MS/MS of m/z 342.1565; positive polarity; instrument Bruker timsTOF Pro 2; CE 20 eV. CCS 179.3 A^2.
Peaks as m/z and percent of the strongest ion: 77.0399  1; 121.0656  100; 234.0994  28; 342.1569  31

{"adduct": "[M+H]+", "candidate_formulas": "C17H19N5O3 (+1.3 ppm), C9H20F5N5O3 (+1.7 ppm), C12H20ClN9O (+3.8 ppm); 44 CHNOPSFCl formulas within 10 ppm", "formula": "C17H19N5O3", "precursor_ion": "C17H20N5O3+", "diagnostic_ions": "121.0656 = methoxybenzyl", "smiles": "C=CCn1c(NCc2ccc(OC)cc2)nc2c1c(=O)[nH]c(=O)n2C"}
